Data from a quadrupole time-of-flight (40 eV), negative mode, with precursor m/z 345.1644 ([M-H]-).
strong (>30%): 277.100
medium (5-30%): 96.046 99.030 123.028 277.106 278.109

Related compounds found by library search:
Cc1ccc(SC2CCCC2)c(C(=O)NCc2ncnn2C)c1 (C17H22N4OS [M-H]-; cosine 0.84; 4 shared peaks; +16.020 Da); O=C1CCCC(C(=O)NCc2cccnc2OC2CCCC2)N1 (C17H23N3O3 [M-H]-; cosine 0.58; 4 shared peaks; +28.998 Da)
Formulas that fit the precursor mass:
C19H26N2O2S (+0.5 ppm), C17H31O3PS (-4.3 ppm), C16H25ClF2N4 (-5.5 ppm); 56 CHNOPSFCl formulas within 10 ppm
Formula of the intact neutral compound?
C19H26N2O2S
Precursor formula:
C19H25N2O2S-
Annotated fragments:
123.028 C7H7S-, 96.046 C5H6NO-
In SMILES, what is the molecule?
Cc1ccc(SC2CCCC2)c(C(=O)NC2CCC(=O)N(C)C2)c1
